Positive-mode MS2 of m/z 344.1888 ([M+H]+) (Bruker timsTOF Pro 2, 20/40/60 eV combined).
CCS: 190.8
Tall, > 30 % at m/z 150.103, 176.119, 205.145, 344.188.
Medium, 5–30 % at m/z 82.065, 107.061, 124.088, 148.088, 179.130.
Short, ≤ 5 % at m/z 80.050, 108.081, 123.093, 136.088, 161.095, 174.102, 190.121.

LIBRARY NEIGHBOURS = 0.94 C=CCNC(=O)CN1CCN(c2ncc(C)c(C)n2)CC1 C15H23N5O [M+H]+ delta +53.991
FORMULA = C18H22FN5O
FRAGMENTS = 205.145 C11H17N4+, 179.130 C9H15N4+, 82.065 C5H8N+
NAME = 2-[4-(4,5-dimethylpyrimidin-2-yl)piperazin-1-yl]-N-(4-fluorophenyl)acetamide
SMILES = Cc1cnc(N2CCN(CC(=O)Nc3ccc(F)cc3)CC2)nc1C
